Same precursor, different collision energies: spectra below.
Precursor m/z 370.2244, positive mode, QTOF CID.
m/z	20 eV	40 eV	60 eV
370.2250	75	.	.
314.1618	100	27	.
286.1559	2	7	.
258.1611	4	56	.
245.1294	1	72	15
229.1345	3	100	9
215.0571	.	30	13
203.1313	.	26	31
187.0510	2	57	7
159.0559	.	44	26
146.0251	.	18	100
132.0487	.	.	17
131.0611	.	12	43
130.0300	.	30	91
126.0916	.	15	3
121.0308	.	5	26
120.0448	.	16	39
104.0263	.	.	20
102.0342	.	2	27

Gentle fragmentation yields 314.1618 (C16H20N5O2+) as the main ion, while stronger fragmentation makes 146.0251 (C8H4NO2+) the main ion.
Precursor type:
[M+H]+
Write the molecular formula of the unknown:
C20H27N5O2
Assigned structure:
c1cc(NC(=O)c2cn(C(C)(C)C)nn2)ccc1C(=O)N1CCCCCC1
